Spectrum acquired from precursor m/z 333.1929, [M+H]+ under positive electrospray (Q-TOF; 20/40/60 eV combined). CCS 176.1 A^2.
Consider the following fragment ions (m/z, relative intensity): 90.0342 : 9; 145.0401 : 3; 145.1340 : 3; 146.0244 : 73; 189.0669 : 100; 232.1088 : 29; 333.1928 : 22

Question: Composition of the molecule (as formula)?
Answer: C17H24N4O3
Question: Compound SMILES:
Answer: CCN(CC)C(=O)CN(C)c1nc2ccccc2c(=O)n1CCO
